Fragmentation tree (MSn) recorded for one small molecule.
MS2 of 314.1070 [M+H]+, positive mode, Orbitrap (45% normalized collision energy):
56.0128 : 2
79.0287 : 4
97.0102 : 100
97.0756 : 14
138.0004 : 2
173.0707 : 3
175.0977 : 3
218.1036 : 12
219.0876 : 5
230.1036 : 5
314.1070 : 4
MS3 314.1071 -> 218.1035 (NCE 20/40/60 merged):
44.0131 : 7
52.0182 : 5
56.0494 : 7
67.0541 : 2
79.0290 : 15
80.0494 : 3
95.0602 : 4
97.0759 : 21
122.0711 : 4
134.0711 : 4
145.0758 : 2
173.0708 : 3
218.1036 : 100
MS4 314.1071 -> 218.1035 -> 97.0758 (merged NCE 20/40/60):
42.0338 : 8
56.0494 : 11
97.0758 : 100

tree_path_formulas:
C15H16N5OS+ -(C5H4S)-> C10H12N5O+ -(C5H3N3O)-> C5H9N2+
1. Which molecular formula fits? C15H15N5OS
2. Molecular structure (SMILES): Cc1cc(C)n(-c2ccc(C(=O)NCc3cccs3)nn2)n1
